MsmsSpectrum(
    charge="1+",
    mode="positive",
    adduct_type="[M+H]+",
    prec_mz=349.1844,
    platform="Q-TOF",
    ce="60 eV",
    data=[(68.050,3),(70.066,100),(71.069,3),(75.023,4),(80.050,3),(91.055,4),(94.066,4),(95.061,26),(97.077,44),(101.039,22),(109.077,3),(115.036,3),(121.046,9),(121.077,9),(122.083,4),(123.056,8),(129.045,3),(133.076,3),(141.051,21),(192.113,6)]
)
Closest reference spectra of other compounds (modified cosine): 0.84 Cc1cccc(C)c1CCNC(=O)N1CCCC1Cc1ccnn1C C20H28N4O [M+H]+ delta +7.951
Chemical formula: C18H22F2N4O
What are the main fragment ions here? 192.113 C10H14N3O+; 141.051 C8H7F2+; 123.056 C6H7N2O+; 122.083 C7H10N2+; 101.039 C8H5+; 97.077 C5H9N2+; 75.023 C6H3+; 70.066 C4H8N+
Which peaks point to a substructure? 91.055 = benzyl/tropylium, 70.066 = pyrrolinium (proline/pyrrolidine immonium)
Structure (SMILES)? CC(NC(=O)N1CCCC1Cc1ccnn1C)c1cccc(F)c1F
